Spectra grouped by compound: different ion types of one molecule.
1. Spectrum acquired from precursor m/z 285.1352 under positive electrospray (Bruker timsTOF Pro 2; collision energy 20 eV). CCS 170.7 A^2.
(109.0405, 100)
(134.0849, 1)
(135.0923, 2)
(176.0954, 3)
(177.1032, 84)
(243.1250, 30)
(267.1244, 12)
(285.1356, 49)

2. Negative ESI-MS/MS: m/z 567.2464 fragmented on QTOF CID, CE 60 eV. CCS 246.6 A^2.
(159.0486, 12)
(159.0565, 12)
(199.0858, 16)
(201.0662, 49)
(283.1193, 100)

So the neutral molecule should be 284.1279 from 285.1352 as [M+H]+; 284.1268 from 567.2464 as [2M-H]-.
1. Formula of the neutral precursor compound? C15H16N4O2
2. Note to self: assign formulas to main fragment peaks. from the [2M-H]- precursor, 283.1193 C15H15N4O2-, 201.0662 C11H9N2O2-, 199.0858 C12H11N2O-, 159.0565 C9H7N2O-
3. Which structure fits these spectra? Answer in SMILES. c1cc(NC(=O)c2cc(C)n[nH]2)cc2c1N(C(C)=O)CC2
